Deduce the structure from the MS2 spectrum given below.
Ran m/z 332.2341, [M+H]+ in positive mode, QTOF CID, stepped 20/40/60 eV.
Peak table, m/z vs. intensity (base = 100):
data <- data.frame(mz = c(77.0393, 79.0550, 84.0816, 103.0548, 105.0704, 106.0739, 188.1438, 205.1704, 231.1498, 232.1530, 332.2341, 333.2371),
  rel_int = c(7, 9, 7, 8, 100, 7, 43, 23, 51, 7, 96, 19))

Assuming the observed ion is [M+H]+, M is 332.2341 - 1.0073 = 331.2268 Da.
The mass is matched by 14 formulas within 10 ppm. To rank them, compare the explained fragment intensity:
C19H29N3O2 +2.6 ppm, 91%
C12H26FN9O +7.2 ppm, 85%
C24H29N -9.6 ppm, 62%
C14H27F2N7 -8.4 ppm, 52%
Looks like C19H29N3O2 is the answer: fragments fit, +2.6 ppm, RDBE 7.
Fragment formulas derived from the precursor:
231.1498 C14H19N2O+, loss of C5H11NO
205.1704 C13H21N2+, loss of C6H9NO2
188.1438 C13H18N+, loss of C6H12N2O2
105.0704 C8H9+, loss of C11H21N3O2
103.0548 C8H7+, loss of C11H23N3O2
79.0550 C6H7+, loss of C13H23N3O2
77.0393 C6H5+, loss of C13H25N3O2; phenyl
These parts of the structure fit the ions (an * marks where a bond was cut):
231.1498 *C(=O)NCC1CCCN1CCc1ccccc1
205.1704 *NCC1CCCN1CCc1ccccc1
188.1438 *CC1CCCN1CCc1ccccc1
105.0704 *CCc1ccccc1
The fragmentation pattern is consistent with O=C(NCC1CCCN1CCc1ccccc1)NCC1(O)CCC1, formula C19H29N3O2.
